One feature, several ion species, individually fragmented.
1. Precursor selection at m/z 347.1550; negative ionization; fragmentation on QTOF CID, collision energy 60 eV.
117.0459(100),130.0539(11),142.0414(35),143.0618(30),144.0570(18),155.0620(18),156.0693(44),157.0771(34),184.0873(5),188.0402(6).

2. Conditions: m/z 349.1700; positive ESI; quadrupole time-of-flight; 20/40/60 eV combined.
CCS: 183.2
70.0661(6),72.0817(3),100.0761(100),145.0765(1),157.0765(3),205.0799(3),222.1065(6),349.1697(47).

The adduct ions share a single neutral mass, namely 348.1623 from 347.1550 as [M-H]-; 348.1627 from 349.1700 as [M+H]+.
{"formula": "C17H24N4O2S", "fragments": "from the [M+H]+ precursor, 222.1065 C11H16N3S+; 157.0765 C10H9N2+; 100.0761 C5H10NO+; 72.0817 C4H10N+; 70.0661 C4H8N+", "smiles": "CSCCC(NC(=O)C1COCCN1C)c1nc2ccccc2[nH]1", "name": "N-[1-(1H-1,3-benzodiazol-2-yl)-3-(methylsulfanyl)propyl]-4-methylmorpholine-3-carboxamide"}
